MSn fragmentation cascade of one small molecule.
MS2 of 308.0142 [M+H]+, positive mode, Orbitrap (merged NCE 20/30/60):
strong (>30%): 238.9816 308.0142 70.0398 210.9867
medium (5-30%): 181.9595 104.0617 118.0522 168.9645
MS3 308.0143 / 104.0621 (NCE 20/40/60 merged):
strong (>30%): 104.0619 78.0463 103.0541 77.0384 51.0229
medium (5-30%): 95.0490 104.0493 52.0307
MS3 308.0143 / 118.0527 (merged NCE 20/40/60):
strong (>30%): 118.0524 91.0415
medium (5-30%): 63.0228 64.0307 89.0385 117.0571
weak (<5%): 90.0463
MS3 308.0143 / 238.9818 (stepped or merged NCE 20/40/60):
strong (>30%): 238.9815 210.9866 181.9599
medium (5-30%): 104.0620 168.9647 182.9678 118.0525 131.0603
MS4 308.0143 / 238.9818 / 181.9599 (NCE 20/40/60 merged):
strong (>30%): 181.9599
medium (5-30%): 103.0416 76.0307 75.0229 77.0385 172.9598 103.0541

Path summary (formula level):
C11H11BrN5O+, minus C4H5BrN3O gives C7H6N2+
C11H11BrN5O+, minus C2H3N3 gives C9H8BrN2O+, minus C2H3NO gives C7H5BrN+
FORMULA	C11H10BrN5O
SMILES	O=C(Cn1cncn1)NN=Cc1cccc(Br)c1
